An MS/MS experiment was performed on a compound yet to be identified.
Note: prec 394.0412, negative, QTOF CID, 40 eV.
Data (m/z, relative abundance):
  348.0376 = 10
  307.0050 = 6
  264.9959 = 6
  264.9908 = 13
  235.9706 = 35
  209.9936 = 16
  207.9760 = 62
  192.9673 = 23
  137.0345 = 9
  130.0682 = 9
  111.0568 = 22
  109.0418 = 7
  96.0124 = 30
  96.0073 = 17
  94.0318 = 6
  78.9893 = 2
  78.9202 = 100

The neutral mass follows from [M+HCOO]- as 394.0412 - 44.9982 = 349.0430 Da.
Allowing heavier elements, C15H16BrN3O2 fits at +1.2 ppm (RDBE 9).
Assign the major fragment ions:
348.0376 C15H15BrN3O2-, loss of formic acid from the adduct (CH2O2)
209.9936 C9H9BrN-, loss of C7H8N2O4
192.9673 C9H6Br-, loss of C7H11N3O4
111.0568 C5H7N2O-, loss of C11H10BrNO3
78.9202 Br-, loss of C16H17N3O4; bromide
Substructure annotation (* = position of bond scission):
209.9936 *NC1CCc2c(Br)cccc21
192.9673 *C1CCc2c(Br)cccc21
111.0568 *NCc1cc(C)no1
ID: Cc1cc(CNC(=O)NC2CCc3c(Br)cccc32)on1  FORMULA: C15H16BrN3O2
